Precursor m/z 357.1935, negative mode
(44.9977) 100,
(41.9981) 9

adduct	[M+HCOO]-
neutral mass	312.1950
formula	C18H24N4O
fragments	41.9981 CNO-
diagnostic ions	41.9981 = cyanate
smiles	Cc1[nH]ncc1CNC(=O)NC1CCC(c2ccccc2)CC1
instrument	Orbitrap ID-X
collision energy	NCE 60%
